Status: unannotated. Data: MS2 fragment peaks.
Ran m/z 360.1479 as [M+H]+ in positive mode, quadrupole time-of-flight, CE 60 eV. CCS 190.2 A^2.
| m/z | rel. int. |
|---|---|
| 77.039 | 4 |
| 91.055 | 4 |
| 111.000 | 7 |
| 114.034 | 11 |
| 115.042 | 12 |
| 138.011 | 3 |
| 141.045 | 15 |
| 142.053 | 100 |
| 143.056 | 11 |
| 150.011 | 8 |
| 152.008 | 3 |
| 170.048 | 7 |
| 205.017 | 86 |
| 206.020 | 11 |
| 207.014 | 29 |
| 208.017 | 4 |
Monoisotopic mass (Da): 359.1401
Calculated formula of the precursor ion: C19H23ClN3O2+
Determine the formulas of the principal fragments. 205.017 C10H6ClN2O+; 142.053 C9H6N2+; 141.045 C9H5N2+; 115.042 C8H5N+; 114.034 C8H4N+
The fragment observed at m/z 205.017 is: C10H6ClN2O+
Assign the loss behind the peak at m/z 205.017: C9H17NO
Which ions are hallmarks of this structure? 77.039 = phenyl
What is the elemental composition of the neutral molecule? C19H22ClN3O2
double_bond_equivalents: 10
What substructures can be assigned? amide; benzene ring; pyrrolidine; pyrazole; aryl chloride
Translate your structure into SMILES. CCOC1CC2(CCN(C(=O)c3ccn(-c4ccccc4Cl)n3)C2)C1
